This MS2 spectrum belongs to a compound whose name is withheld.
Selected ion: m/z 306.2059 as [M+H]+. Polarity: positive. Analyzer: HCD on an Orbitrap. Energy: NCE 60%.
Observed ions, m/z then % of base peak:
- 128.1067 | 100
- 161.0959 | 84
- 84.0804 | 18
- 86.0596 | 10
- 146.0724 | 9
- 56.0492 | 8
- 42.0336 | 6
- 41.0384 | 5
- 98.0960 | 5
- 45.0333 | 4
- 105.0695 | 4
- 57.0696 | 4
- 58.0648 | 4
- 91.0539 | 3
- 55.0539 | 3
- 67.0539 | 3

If [M+H]+ is correct, the neutral compound is 306.2059 - 1.0073 = 305.1986 Da.
Accurate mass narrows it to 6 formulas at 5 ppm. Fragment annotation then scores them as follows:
C13H28ClN5O +1.3 ppm, 63%
C18H27NO3 -1.5 ppm, 100%
C12H28N5O2P +1.8 ppm, 63%
C11H24FN7O2 +3.5 ppm, 66%
C11H27N7OS -3.8 ppm, 63%
Final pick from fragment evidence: C18H27NO3, at -1.5 ppm, RDBE 6.
Observed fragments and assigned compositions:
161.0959 C11H13O+, loss of C7H15NO2
146.0724 C10H10O+, loss of C8H18NO2
128.1067 C7H14NO+, loss of C11H14O2
98.0960 C6H12N+, loss of C12H16O3
86.0596 C4H8NO+, loss of C14H20O2
84.0804 C5H10N+, loss of C13H18O3
56.0492 C3H6N+, loss of C15H22O3
42.0336 C2H4N+, loss of C16H24O3
41.0384 C3H5+, loss of C15H23NO3
Match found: C18H27NO3 / CC(CN1CCOCC1)OC(=O)c1ccc(C(C)(C)C)cc1
